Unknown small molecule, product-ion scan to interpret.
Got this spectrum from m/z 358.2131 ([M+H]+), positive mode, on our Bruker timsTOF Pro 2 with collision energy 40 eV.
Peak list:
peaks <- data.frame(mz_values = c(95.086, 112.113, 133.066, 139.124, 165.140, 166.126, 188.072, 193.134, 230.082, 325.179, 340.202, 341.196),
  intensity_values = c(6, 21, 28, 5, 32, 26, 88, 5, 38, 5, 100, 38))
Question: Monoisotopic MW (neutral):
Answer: 357.2052
Question: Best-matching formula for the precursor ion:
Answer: C20H28N3O3+
Question: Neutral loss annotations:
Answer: H2O (water) to 340.202
Question: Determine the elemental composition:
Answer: C20H27N3O3
Question: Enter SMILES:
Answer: COc1ccc(-c2cnc(CCC(=O)N3CCCC(C)C3CN)o2)cc1
Question: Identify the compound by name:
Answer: 1-[2-(aminomethyl)-3-methylpiperidin-1-yl]-3-[5-(4-methoxyphenyl)-1,3-oxazol-2-yl]propan-1-one
